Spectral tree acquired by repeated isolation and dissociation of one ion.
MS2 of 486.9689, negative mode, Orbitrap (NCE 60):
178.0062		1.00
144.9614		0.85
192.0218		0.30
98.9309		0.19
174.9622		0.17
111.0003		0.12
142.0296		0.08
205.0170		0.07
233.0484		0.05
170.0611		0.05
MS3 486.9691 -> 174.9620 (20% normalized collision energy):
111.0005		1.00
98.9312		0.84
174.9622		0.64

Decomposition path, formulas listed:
C19H14Cl3N2O5S- -(C13H10Cl2N2O3)-> C6H4ClO2S-
Question: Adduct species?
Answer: [M-H]-
Question: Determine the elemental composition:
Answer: C19H15Cl3N2O5S
Question: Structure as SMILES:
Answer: O=C(O)c1cc2c(Cl)c(N3CCN(S(=O)(=O)c4c(Cl)cccc4Cl)CC3)ccc2o1
Question: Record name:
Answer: Vonafexor
